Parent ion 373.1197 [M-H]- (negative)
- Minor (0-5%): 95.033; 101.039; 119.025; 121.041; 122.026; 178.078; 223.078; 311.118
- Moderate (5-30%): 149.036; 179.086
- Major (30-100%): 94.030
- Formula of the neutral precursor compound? C22H18N2O4
- Annotate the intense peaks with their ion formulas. 179.086 C14H11-; 149.036 C7H5N2O2-; 94.030 C5H4NO-
- Assigned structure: O=C(NCc1cccc(=O)[nH]1)c1ccc2c(c1)CC(c1ccccc1)OC2=O
- Which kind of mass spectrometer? Bruker timsTOF Pro 2
- Which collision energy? 60 eV
- CCS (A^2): 195.9
